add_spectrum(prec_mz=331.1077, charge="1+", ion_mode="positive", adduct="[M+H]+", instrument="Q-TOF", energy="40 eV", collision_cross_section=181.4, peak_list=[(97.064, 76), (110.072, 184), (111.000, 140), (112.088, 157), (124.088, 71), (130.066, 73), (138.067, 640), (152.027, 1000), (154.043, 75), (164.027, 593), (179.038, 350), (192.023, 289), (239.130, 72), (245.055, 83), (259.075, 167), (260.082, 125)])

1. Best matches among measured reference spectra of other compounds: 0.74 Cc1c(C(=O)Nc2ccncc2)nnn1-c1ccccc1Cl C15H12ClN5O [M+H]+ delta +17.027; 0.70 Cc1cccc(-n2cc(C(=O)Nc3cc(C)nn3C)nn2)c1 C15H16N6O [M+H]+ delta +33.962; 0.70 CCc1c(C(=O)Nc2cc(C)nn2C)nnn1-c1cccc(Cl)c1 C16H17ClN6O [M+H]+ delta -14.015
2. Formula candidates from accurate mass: C15H15ClN6O (+2.5 ppm), C11H20ClFN2O6 (+3.1 ppm), C14H16F2N2O5 (-7.0 ppm), C10H17F3N4O3S (+9.3 ppm); 77 CHNOPSFCl formulas within 10 ppm
3. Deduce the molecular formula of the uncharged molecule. C15H15ClN6O
4. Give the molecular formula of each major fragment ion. 138.067 C6H8N3O+; 112.088 C5H10N3+; 111.000 C6H4Cl+; 110.072 C5H8N3+
5. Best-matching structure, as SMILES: Cc1cc(NC(=O)c2nnn(-c3ccccc3Cl)c2C)n(C)n1
